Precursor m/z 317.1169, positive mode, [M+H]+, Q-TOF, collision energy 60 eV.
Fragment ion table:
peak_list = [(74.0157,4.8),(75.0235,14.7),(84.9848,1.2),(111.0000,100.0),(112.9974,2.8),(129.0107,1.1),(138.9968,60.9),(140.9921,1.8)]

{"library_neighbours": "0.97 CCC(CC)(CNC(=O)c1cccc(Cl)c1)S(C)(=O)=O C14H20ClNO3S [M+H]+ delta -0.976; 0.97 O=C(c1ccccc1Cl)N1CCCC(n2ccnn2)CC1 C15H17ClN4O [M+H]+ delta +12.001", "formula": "C16H17ClN4O", "smiles": "O=C(c1ccccc1Cl)N1CCCN(c2cnccn2)CC1"}
